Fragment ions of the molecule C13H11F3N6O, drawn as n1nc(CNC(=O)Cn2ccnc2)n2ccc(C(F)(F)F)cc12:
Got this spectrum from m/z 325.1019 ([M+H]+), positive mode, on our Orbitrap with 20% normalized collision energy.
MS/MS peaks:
Masse 325.102, Int. 1.00 | Masse 200.043, Int. 0.49 | Masse 217.070, Int. 0.26 | Masse 257.064, Int. 0.12 | Masse 229.070, Int. 0.09 | Masse 81.044, Int. 0.05 | Masse 138.066, Int. 0.04 | Masse 109.039, Int. 0.03 | Masse 188.043, Int. 0.03
